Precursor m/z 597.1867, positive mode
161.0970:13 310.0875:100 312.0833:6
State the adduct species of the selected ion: [2M+Na]+. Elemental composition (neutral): C16H17NO2S. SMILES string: COc1ccc(C(NC(=O)c2cccs2)C2CC2)cc1. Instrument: Bruker timsTOF Pro 2. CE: 20/40/60 eV combined. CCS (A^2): 237.4.
